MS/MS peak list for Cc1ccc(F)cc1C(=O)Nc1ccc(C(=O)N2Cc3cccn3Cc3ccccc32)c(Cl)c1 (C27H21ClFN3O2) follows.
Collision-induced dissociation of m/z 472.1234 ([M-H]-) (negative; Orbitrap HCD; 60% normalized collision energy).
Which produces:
mz = [261.0352, 109.0455, 183.0922, 66.0344, 226.0665, 181.0765, 155.9853, 41.9981, 287.0381, 260.0276, 116.0502, 89.0392]
intensity = [100, 71, 55, 54, 45, 42, 32, 30, 15, 12, 12, 10]
annotation = ["", "C7H6F-", "C12H11N2-", "C4H4N-", "", "C12H9N2-", "", "CNO-", "C18H8ClN2-", "", "C8H6N-", "C7H5-"]
